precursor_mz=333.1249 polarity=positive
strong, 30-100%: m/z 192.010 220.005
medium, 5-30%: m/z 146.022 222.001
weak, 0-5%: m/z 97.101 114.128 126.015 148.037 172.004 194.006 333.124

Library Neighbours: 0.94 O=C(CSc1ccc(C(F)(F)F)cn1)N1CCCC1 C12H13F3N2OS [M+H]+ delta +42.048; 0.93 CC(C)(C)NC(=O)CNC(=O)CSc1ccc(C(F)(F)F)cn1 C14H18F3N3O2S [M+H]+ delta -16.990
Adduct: [M+H]+
Candidate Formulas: C15H19F3N2OS (+1.8 ppm), C20H16F4 (-3.6 ppm), C10H22F2N4O2S2 (+7.2 ppm), C25H16O (-7.5 ppm); 75 CHNOPSFCl formulas within 10 ppm
Formula: C15H19F3N2OS
Fragments: 220.005 C8H5F3NOS+, 192.010 C7H5F3NS+, 146.022 C6H3F3N+
Rdbe: 6
Groups: amide; thioether; pyridine; trifluoromethyl
Smiles: O=C(CSc1ccc(C(F)(F)F)cn1)NC1CCCCCC1
Instrument: Bruker timsTOF Pro 2
Collision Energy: stepped 20/40/60 eV
Ccs: 178.7
